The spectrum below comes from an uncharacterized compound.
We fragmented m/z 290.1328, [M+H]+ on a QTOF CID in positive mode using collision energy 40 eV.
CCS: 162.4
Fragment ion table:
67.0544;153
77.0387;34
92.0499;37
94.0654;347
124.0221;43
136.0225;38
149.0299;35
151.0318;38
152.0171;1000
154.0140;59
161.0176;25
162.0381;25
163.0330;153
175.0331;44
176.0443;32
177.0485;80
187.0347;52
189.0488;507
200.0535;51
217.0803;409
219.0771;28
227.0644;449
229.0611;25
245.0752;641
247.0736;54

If [M+H]+ is correct, the neutral compound is 290.1328 - 1.0073 = 289.1255 Da.
Formula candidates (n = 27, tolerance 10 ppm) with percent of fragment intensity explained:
C12H20FN3O2S -1.7 ppm, 65%
C15H19N3OS +2.2 ppm, 93%
C13H21FNO3P +4.2 ppm, 67%
C8H16FN9S +7.5 ppm, 71%
Best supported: C15H19N3OS, mass error +2.2 ppm, RDBE 8.
Here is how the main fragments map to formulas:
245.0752 C13H13N2OS+, loss of dimethylamine or ethylamine (C2H7N)
227.0644 C13H11N2S+, loss of C2H9NO
217.0803 C12H13N2S+, loss of C3H7NO
189.0488 C10H9N2S+, loss of C5H11NO
163.0330 C8H7N2S+, loss of C7H13NO
94.0654 C6H8N+, loss of C9H12N2OS
67.0544 C5H7+, loss of C10H13N3OS
The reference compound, CN(C)C(=O)C1CCCN(c2nc3ccccc3s2)C1, has the formula C15H19N3OS.
